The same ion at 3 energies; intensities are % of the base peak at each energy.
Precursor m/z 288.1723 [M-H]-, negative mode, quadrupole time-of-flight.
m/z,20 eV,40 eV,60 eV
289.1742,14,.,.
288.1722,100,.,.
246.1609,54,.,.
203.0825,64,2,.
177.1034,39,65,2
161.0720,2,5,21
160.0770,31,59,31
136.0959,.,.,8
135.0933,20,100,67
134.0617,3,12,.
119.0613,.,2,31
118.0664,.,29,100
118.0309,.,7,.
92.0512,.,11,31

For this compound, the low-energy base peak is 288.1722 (C16H22N3O2-) and the high-energy base peak is 118.0664 (C8H8N-).
Which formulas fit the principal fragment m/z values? 246.1609 C14H20N3O-; 203.0825 C11H11N2O2-; 177.1034 C10H13N2O-; 161.0720 C9H9N2O-; 160.0770 C10H10NO-; 135.0933 C8H11N2-; 134.0617 C8H8NO-; 119.0613 C7H7N2-
Proposed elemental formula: C16H23N3O2
Elucidated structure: C(NC(=O)NC(C)c1cccc(NC(C)=O)c1)C1CCC1
What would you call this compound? N-[3-(1-{[(cyclobutylmethyl)carbamoyl]amino}ethyl)phenyl]acetamide
